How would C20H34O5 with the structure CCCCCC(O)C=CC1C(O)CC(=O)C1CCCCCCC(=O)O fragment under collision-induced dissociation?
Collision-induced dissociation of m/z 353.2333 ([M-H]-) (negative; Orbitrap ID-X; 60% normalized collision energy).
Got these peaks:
mass int label
191.1440 100 C13H19O-
113.0970 89 C7H13O-
109.0657 84 C7H9O-
59.0136 66 C2H3O2-
163.1129 63 C11H15O-
57.0343 60 C3H5O-
273.2227 41 C19H29O-
106.0423 38 C7H6O-
